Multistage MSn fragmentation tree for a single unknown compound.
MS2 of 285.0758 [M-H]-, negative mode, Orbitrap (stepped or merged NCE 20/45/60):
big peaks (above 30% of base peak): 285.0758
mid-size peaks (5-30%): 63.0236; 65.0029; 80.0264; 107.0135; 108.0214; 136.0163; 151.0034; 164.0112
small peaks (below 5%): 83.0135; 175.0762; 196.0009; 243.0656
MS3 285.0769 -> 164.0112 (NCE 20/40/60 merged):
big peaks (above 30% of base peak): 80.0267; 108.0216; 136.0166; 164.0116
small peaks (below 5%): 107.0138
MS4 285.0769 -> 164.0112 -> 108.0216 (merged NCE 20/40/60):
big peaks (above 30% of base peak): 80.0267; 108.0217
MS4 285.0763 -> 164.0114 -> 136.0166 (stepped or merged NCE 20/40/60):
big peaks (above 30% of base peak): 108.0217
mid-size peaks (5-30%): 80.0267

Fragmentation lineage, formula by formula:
C16H13O5- -(C8H9O)-> C8H4O4- -(C2O2)-> C6H4O2-
C16H13O5- -(C8H9O)-> C8H4O4- -(CO)-> C7H4O3-
State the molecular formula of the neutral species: C16H14O5
Identify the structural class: O-methylated flavonoids
What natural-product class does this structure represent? Shikimates and Phenylpropanoids > Flavonoids > Flavanones
Compound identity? Isosakuranetin
Suggested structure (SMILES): c1(O)cc(O)cc2c1C(=O)CC(c1ccc(OC)cc1)O2
